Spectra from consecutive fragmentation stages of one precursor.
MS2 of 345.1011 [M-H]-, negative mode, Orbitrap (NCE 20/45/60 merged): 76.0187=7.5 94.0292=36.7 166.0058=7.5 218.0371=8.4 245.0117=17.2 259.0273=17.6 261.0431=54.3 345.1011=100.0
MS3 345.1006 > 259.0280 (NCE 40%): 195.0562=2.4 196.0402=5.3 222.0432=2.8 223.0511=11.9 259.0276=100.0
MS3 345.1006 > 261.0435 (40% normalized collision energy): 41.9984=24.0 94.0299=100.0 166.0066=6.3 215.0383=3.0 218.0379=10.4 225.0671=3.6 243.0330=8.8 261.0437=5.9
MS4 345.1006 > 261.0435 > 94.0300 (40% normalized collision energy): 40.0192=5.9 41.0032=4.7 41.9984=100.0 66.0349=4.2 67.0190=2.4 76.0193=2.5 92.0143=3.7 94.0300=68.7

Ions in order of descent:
C18H18ClN2O3- -(C5H10O)-> C13H8ClN2O2-
C18H18ClN2O3- -(C5H8O)-> C13H10ClN2O2- -(C8H6ClNO)-> C5H4NO-
FORMULA: C18H19ClN2O3
NAME: N-(5-chloro-2-methylphenyl)-6-(oxan-4-yloxy)pyridine-3-carboxamide
SMILES: Cc1ccc(Cl)cc1NC(=O)c1ccc(OC2CCOCC2)nc1
